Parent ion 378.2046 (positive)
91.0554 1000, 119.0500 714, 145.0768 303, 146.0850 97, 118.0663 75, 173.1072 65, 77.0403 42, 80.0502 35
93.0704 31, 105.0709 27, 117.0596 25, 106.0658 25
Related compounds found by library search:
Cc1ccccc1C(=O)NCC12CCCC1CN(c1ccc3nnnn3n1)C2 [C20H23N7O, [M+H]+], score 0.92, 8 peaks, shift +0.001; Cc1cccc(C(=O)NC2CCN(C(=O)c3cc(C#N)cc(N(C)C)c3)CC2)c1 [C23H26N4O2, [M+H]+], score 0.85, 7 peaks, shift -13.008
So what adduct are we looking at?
[M+H]+
Which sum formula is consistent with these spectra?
C20H23N7O
List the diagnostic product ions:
77.0403 = phenyl
What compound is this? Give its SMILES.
Cc1cccc(C(=O)NCC23CCCC2CN(c2ccc4nnnn4n2)C3)c1
Instrument:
Bruker timsTOF Pro 2
CE:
60 eV
Collision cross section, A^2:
186.9
